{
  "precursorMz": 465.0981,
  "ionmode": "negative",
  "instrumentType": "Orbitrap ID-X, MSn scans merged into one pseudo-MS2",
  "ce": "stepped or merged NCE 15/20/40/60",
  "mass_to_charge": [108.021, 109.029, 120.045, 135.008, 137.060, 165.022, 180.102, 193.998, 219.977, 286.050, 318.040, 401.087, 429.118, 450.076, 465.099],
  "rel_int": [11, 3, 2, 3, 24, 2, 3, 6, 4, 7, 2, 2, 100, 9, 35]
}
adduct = [M+Cl]-
formula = C20H22ClF3N2O3
rdbe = 9
groups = amide, tertiary amine, benzene ring, trifluoromethyl, aryl chloride
smiles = CCOc1cccc(OCCN(C)C)c1C(=O)Nc1ccc(Cl)c(C(F)(F)F)c1
